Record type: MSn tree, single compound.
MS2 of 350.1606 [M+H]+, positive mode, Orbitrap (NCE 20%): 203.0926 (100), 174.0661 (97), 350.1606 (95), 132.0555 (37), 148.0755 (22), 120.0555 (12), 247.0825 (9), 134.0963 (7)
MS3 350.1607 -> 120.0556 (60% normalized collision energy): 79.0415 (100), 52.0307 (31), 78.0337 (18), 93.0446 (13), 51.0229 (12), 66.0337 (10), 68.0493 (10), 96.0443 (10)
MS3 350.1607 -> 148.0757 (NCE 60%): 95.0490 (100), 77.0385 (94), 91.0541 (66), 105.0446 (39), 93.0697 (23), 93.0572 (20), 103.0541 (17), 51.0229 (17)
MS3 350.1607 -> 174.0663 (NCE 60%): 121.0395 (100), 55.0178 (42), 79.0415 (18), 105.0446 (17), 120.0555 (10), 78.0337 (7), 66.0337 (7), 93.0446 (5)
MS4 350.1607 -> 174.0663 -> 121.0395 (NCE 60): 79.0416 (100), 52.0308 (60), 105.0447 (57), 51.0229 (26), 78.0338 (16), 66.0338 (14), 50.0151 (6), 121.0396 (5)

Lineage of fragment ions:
C19H20N5O2+ -(C13H14N2O2)-> C6H6N3+
C19H20N5O2+ -(C10H10N4O)-> C9H10NO+
C19H20N5O2+ -(C10H12N2O)-> C9H8N3O+ -(C3H3N)-> C6H5N2O+
Question: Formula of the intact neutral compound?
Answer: C19H19N5O2
Question: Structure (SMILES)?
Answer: Cc1ccc(NC(=O)N2CC(c3nc(-c4cccnc4)no3)C2)cc1C
